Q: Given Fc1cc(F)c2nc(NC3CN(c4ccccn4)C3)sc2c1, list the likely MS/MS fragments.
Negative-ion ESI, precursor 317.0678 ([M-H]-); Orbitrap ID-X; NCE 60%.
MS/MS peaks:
m/z: 184.0040, 211.0151, 93.0458, 184.9993, 169.9884, 138.0161, 57.9755
relative abundance: 999, 668, 151, 59, 45, 27, 22
ann: C8H4F2NS-, C9H5F2N2S-, C5H5N2-, C7H3F2N2S-, C7H2F2NS-, -, -
